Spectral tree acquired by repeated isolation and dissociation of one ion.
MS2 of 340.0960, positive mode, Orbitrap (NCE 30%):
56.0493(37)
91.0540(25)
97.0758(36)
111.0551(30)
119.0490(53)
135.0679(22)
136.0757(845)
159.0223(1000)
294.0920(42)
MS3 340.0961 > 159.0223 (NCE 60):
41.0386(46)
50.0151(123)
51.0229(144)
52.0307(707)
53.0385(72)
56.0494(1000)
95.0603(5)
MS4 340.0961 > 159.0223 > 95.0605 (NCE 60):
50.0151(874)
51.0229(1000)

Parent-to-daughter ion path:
C14H18N3O5S+ -(C9H11NO3)-> C5H7N2O2S+ -(O2S)-> C5H7N2+
{"adduct": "[M+H]+", "formula": "C14H17N3O5S", "smiles": "c1(C)c(S(=O)(=O)NC(Cc2ccc(O)cc2)C(=O)O)cnn1C"}
